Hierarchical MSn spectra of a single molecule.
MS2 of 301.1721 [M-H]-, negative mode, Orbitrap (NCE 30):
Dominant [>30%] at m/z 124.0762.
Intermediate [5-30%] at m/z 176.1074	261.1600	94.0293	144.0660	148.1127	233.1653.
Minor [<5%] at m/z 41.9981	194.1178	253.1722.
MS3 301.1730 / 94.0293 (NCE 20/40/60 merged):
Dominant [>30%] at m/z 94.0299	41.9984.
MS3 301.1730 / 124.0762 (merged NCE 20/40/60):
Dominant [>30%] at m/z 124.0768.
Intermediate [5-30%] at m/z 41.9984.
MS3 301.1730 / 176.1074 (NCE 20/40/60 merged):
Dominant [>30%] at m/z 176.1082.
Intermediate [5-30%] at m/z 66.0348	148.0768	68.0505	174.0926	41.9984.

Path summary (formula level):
C15H23F2N2O2-, minus C10H19F2NO gives C5H4NO-
C15H23F2N2O2-, minus C8H13F2NO gives C7H10NO-
C15H23F2N2O2-, minus C4H9F2NO gives C11H14NO-
- Neutral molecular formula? C15H24F2N2O2
- Deduced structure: CC(C)NC(=O)C1CCCC(NC(=O)C2C(C)C2(F)F)C1
